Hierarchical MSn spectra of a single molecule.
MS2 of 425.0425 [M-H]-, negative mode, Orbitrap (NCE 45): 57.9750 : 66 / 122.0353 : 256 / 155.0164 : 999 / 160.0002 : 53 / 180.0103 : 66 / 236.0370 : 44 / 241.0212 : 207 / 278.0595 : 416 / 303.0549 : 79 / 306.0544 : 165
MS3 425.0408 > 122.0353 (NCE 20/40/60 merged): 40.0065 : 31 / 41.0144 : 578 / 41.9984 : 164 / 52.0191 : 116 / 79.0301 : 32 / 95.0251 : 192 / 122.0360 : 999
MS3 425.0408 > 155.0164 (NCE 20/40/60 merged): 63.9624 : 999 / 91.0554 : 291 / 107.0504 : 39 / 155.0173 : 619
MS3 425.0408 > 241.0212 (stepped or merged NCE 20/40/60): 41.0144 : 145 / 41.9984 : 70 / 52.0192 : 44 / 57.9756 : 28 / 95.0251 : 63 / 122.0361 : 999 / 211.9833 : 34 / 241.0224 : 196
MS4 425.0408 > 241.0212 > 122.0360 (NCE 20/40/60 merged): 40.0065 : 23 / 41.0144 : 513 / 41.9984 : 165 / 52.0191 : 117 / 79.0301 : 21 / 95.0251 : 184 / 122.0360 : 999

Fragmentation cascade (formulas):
C16H17N4O4S3- -(C9H10N4O2S2)-> C7H7O2S-
C16H17N4O4S3- -(C8H8O3S)-> C8H9N4OS2-
1. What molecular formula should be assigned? C16H18N4O4S3
2. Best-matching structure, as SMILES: CCSc1nnc(NC(=O)C2CCC(=O)N2S(=O)(=O)c2ccc(C)cc2)s1
3. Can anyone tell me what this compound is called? N-[5-(ETHYLSULFANYL)-1,3,4-THIADIAZOL-2-YL]-1-(4-METHYLBENZENESULFONYL)-5-OXOPYRROLIDINE-2-CARBOXAMIDE
